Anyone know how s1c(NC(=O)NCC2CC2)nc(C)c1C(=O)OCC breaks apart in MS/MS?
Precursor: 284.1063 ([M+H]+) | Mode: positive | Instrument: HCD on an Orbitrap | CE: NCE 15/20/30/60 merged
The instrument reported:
44.9792,22
55.0541,29
72.0807,31
73.0103,141
88.0213,78
115.0322,244
141.0116,29
159.0222,728
185.0017,26
187.0536,999
213.0330,53
284.1067,247
